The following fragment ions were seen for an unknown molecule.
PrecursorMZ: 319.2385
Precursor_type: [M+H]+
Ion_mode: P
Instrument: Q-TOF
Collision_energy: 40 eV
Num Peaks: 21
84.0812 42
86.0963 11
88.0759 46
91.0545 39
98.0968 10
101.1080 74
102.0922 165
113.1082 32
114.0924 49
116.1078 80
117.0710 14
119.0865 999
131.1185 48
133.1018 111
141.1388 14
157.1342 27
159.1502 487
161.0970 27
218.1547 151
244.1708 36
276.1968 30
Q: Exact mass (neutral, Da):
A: 318.2307
Q: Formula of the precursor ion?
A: C19H31N2O2+
Q: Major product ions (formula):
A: 218.1547 C14H20NO+, 159.1502 C8H19N2O+, 133.1018 C10H13+, 119.0865 C9H11+, 116.1078 C6H14NO+, 114.0924 C6H12NO+, 102.0922 C5H12NO+, 101.1080 C5H13N2+
Q: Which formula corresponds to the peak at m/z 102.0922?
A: C5H12NO+
Q: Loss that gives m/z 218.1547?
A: C5H11NO
Q: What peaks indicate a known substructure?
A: 91.0545 = benzyl/tropylium
Q: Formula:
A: C19H30N2O2
Q: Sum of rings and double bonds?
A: 6
Q: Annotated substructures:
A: amide; alcohol; tertiary amine; benzene ring
Q: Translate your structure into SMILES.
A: c1(C)ccc(CCC(=O)N2CCCN(C(C)CO)CC2)c(C)c1
